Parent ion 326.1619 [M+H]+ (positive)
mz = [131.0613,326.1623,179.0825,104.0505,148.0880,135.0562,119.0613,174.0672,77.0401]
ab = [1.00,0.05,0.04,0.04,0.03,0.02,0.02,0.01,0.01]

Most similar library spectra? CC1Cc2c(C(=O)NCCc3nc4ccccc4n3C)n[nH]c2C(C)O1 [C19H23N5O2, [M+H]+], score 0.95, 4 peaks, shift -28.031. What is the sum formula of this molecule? C17H19N5O2. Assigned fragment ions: 179.0825 C9H11N2O2+; 148.0880 C8H10N3+; 131.0613 C8H7N2+. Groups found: amide, benzene ring, imidazole, pyrazole. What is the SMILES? CC1Cc2c(C(=O)NCc3ccc4[nH]cnc4c3)n[nH]c2C(C)O1. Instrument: Bruker timsTOF Pro 2. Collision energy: stepped 20/40/60 eV. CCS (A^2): 192.3.
